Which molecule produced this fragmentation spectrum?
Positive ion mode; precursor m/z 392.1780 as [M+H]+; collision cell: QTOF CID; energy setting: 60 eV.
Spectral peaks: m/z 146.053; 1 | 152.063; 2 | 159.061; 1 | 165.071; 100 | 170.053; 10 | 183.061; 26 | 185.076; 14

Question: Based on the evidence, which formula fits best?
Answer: C23H22FN3O2
Question: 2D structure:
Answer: O=C(NC(c1ccccc1)c1ccc(F)cc1)c1cc(N2CCOCC2)ccn1
